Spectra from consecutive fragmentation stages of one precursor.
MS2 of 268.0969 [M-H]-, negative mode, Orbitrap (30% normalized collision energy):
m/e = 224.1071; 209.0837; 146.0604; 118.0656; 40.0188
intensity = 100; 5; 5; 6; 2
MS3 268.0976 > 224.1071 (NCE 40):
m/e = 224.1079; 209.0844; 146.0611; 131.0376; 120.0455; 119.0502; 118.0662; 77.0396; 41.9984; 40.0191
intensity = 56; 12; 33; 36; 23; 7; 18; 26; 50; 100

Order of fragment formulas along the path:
C16H14NO3- -(CO2)-> C15H14NO-
Q: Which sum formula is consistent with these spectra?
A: C16H15NO3
Q: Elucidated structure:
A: CC(NC(=O)c1ccccc1C(=O)O)c1ccccc1
